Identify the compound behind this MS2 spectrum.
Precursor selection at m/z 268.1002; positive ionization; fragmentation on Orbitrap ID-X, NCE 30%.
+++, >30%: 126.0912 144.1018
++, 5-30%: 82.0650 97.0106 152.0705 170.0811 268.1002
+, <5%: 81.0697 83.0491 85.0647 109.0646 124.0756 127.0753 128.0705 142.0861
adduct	[M+H]+
precursor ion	C13H18NO3S+
formula	C13H17NO3S
smiles	c1ccsc1CC(=O)N1CCC(CC(=O)O)CC1
